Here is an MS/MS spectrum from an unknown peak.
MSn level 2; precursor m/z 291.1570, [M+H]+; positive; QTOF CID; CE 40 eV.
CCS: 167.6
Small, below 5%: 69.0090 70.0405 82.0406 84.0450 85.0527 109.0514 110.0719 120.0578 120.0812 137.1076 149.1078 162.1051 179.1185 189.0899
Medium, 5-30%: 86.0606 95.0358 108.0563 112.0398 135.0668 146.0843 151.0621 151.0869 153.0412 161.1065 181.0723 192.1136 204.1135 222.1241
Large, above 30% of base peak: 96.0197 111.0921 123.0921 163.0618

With [M+H]+ as the ion type, we get M = 291.1570 - 1.0073 = 290.1497.
For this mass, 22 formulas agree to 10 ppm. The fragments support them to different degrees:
C10H19FN6O3 -1.9 ppm, 65%
C13H18N6O2 +2.1 ppm, 96%
C8H19ClN10 +5.0 ppm, 55%
Going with C13H18N6O2 here - most fragments fit it, +2.1 ppm off, RDBE 8.
Key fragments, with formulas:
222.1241 C11H16N3O2+, loss of C2H3N3
204.1135 C11H14N3O+, loss of C2H5N3O
181.0723 C7H9N4O2+, loss of C6H10N2
163.0618 C7H7N4O+, loss of C6H12N2O
151.0621 C6H7N4O+, loss of C7H12N2O
135.0668 C6H7N4+, loss of C7H12N2O2
123.0921 C7H11N2+, loss of C6H8N4O2
111.0921 C6H11N2+, loss of C7H8N4O2
96.0197 C3H2N3O+, loss of C10H17N3O
All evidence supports C13H18N6O2 with the connectivity Cc1nn(C)c(C)c1C1OCCC1NC(=O)c1nc[nH]n1.
